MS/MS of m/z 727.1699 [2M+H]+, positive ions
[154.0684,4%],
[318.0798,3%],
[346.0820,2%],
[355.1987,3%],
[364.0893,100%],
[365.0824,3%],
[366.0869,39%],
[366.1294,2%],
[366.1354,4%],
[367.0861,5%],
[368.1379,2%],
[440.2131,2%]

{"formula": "C17H18ClN3O2S", "groups": "carboxylic acid; benzene ring; pyrrolidine; aryl chloride", "smiles": "O=C(O)C12CCCC1CN(c1nnc(Cc3ccc(Cl)cc3)s1)C2", "instrument": "Bruker timsTOF Pro 2", "collision_energy": "stepped 20/40/60 eV", "ccs": "251.6"}
